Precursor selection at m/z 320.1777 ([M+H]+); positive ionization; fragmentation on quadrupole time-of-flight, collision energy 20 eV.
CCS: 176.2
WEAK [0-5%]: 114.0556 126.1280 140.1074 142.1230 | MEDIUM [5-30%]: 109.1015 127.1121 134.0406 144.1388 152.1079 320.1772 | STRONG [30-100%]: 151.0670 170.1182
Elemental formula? C17H22FN3O2
Enter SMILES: N#Cc1ccc(F)c(CNC(=O)NCCCC2CCCCO2)c1
